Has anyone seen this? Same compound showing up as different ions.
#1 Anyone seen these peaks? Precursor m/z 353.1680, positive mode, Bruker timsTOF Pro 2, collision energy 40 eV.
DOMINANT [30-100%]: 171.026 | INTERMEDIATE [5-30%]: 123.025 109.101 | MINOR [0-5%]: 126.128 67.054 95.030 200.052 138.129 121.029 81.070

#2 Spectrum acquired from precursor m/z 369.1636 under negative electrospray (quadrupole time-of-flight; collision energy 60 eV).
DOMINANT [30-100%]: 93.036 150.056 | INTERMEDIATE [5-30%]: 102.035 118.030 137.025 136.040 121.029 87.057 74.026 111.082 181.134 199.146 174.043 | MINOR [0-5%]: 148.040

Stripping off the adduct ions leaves 370.1713 from 353.1680 as [M+H-H2O]+, 370.1709 from 369.1636 as [M-H]-.
Q: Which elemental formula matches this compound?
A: C18H24F2N2O4
Q: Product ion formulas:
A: from the [M+H-H2O]+ precursor, 171.026 C8H5F2O2+; 126.128 C8H16N+; 123.025 C7H4FO+; 109.101 C8H13+; 67.054 C5H7+
Q: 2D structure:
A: O=C(CNC(=O)c1ccccc1OC(F)F)NCC1(O)CCCCCC1
